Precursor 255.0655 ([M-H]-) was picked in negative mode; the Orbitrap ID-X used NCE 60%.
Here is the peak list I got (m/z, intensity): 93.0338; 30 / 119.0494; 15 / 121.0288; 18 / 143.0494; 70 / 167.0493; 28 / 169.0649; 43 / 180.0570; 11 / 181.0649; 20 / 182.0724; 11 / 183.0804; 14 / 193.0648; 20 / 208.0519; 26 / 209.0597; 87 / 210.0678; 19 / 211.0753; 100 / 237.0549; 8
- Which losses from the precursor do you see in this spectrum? CO2 (carbon dioxide) to 211.0753; CH2O2 (formic acid (or H2O + CO)) to 209.0597
- Determine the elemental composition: C15H12O4
- RDBE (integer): 10
- Into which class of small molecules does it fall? 2-benzopyrans
- From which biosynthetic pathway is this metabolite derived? Shikimates and Phenylpropanoids; Coumarins; Isocoumarins
- Structure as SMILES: O=C1OC(c2ccc(O)cc2)Cc2cccc(O)c21
- What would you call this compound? Hydrangenol
